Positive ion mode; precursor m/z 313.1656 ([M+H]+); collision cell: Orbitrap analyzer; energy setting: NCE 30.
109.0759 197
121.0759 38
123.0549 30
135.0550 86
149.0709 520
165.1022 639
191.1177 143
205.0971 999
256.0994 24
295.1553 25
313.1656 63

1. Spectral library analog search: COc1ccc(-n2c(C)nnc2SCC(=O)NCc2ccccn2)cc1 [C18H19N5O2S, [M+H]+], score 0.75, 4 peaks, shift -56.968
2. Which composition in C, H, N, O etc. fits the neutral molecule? C17H20N4O2
3. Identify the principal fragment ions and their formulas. 205.0971 C11H13N2O2+; 165.1022 C9H13N2O+; 149.0709 C8H9N2O+
4. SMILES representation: N1(C(=O)C2CC2c2ccnn2C)CCCc2cc(OC)cnc21
